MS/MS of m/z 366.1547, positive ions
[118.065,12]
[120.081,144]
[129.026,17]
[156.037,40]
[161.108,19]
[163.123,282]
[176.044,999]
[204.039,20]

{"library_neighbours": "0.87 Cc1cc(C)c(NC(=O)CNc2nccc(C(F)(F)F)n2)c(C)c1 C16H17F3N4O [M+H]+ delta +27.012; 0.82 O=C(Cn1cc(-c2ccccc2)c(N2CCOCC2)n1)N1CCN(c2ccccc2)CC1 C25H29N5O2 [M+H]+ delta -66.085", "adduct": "[M+H]+", "neutral_mass": "365.1463", "formula": "C17H18F3N5O", "fragments": "176.044 C6H5F3N3+; 163.123 C10H15N2+; 156.037 C6H4F2N3+; 120.081 C8H10N+", "smiles": "O=C(CNc1nccc(C(F)(F)F)n1)N1CCN(c2ccccc2)CC1", "instrument": "Bruker timsTOF Pro 2", "collision_energy": "40 eV", "ccs": "184.5"}
